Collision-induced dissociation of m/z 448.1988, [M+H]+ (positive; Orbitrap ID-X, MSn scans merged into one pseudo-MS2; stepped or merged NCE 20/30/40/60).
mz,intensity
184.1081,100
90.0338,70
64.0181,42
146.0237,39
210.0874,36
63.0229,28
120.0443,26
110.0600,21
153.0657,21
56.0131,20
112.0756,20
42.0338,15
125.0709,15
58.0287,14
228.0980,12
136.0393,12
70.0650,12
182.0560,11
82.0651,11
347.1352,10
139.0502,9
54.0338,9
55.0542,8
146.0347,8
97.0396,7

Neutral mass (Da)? 447.1907. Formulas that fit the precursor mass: C24H25N5O4 (+1.9 ppm), C18H27F2N5O6 (-3.2 ppm), C16H36Cl2N5O3P (-3.9 ppm); 77 CHNOPSFCl formulas within 5 ppm. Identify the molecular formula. C24H25N5O4. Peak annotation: 210.0874 C9H12N3O3+, 184.1081 C8H14N3O2+, 146.0237 C8H4NO2+, 120.0443 C7H6NO+, 110.0600 C6H8NO+, 90.0338 C6H4N+, 64.0181 C4H2N+, 63.0229 C5H3+. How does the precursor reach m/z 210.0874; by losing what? C15H14N2O. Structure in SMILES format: O=C(Nc1cccc(C(=O)N2CCc3ccccc32)c1)N1CCC2(CC1)NC(=O)N(C)C2=O.
